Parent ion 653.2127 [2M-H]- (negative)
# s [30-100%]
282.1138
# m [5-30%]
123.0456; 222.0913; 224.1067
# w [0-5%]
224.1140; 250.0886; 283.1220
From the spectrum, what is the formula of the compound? C18H17NO5. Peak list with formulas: 282.1138 C17H16NO3-; 224.1067 C15H14NO-; 123.0456 C7H7O2-. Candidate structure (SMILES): COc1ccccc1OCC(=O)N1CC(C(=O)O)c2ccccc21. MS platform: Bruker timsTOF Pro 2. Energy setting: 40 eV. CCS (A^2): 241.8.
